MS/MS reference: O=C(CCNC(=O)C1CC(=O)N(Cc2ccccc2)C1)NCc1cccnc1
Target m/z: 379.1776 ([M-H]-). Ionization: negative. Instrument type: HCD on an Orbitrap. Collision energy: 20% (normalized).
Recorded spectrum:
98.0240 [26]  161.0709 [49]  178.0975 [13]  217.0970 [67]  260.1027 [49]  379.1761 [100]
